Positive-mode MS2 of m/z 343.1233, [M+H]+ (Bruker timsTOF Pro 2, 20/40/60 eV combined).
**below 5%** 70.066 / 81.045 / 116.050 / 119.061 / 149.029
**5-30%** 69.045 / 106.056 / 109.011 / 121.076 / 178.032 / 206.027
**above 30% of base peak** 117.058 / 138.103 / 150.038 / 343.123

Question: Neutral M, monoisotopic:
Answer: 342.1150
Question: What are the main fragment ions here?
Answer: 206.027 C10H8NO2S+, 178.032 C9H8NOS+, 150.038 C8H8NS+, 138.103 C7H12N3+, 121.076 C7H9N2+, 117.058 C8H7N+, 109.011 C6H5S+, 69.045 C3H5N2+
Question: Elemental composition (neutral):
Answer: C17H18N4O2S
Question: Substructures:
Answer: amide, lactam, thioether, benzene ring, pyrrolidine, imidazole
Question: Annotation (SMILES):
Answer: O=C1CSc2ccccc2N1CC(=O)N1CCCC1c1ncc[nH]1
